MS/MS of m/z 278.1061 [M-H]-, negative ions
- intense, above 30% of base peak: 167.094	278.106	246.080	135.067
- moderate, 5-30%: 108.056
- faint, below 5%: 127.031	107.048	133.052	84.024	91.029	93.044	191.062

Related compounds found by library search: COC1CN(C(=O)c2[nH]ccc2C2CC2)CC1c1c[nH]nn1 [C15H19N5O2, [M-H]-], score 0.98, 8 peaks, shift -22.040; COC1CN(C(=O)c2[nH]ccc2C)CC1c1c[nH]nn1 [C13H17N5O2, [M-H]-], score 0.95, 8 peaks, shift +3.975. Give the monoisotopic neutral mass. 279.1132. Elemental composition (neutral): C12H14FN5O2. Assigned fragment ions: 246.080 C11H9FN5O-, 167.094 C7H11N4O-, 135.067 C6H7N4-. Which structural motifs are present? amide; methoxy; pyrrolidine; aryl fluoride. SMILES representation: COC1CN(C(=O)c2cc(F)c[nH]2)CC1c1c[nH]nn1. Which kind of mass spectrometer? Bruker timsTOF Pro 2. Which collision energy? stepped 20/40/60 eV. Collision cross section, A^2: 159.8.
